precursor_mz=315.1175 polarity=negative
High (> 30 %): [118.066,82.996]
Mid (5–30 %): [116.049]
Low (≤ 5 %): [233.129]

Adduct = [M-H]-
Candidate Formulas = C17H20N2O2S (+0.7 ppm), C12H23F3N2S2 (-2.2 ppm), C14H24ClF3S (+2.7 ppm), C8H19F2N6O3P (+7.4 ppm); 53 CHNOPSFCl formulas within 10 ppm
Formula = C17H20N2O2S
Precursor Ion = C17H19N2O2S-
Smiles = CC(=O)NCCC(=O)NC(Cc1ccccc1)c1cccs1
Instrument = Bruker timsTOF Pro 2
Collision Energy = 60 eV
Ccs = 176.6
